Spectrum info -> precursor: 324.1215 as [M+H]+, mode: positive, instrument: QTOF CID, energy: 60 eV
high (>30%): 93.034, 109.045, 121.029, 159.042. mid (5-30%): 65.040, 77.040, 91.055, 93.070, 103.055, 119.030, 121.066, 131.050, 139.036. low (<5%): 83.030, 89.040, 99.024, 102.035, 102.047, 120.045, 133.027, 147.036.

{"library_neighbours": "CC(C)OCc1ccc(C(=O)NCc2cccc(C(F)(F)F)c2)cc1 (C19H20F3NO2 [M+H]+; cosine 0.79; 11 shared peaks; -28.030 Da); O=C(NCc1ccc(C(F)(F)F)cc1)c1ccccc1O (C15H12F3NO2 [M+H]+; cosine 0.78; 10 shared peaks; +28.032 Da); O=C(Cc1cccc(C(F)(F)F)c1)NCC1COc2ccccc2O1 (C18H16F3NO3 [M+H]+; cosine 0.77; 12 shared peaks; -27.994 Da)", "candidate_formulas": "C8H18F4N5O2P (+2.5 ppm), C17H16F3NO2 (+2.8 ppm), C14H20F3NO2S (-7.6 ppm); 53 CHNOPSFCl formulas within 10 ppm", "formula": "C17H16F3NO2", "name": "2-ethoxy-N-{[4-(trifluoromethyl)phenyl]methyl}benzamide", "smiles": "CCOc1ccccc1C(=O)NCc1ccc(C(F)(F)F)cc1"}
